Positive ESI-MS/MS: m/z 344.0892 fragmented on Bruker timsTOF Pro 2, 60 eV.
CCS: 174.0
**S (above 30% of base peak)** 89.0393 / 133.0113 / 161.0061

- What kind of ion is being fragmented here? [M+H]+
- MolecularFormula: C17H17N3OS2
- Fragment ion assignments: 161.0061 C9H5OS+, 133.0113 C8H5S+
- Structural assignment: O=C(c1cc2ccccc2s1)N1CCCN(c2nccs2)CC1
